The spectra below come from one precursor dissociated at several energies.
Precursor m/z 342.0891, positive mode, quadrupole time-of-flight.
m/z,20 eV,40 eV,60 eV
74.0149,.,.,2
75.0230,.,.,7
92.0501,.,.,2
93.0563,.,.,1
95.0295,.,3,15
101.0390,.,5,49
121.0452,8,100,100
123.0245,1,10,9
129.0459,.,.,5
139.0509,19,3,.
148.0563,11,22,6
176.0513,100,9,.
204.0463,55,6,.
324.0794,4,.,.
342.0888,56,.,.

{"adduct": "[M+H]+", "fragments": "204.0463 C11H7FNO2+, 176.0513 C10H7FNO+, 148.0563 C9H7FN+, 95.0295 C6H4F+", "formula": "C17H12FN3O4", "smiles": "O=C(Cc1coc(-c2ccc(F)cc2)n1)Nc1ccc([N+](=O)[O-])cc1", "name": "2-[2-(4-fluorophenyl)-1,3-oxazol-4-yl]-N-(4-nitrophenyl)acetamide"}
